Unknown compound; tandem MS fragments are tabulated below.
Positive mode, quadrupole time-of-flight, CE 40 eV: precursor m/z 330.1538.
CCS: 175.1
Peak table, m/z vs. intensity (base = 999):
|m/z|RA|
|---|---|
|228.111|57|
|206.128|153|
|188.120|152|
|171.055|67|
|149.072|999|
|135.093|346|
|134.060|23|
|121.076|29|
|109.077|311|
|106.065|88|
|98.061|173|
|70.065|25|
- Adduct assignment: [M+Na]+
- State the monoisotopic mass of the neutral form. 307.1644
- Formula, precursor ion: C14H21N5NaO3+
- State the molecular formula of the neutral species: C14H21N5O3
- Sum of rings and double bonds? 7
- Any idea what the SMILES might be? CNC(=O)NC(=O)C(C)N(C)CC(=O)Nc1cccc(C)n1
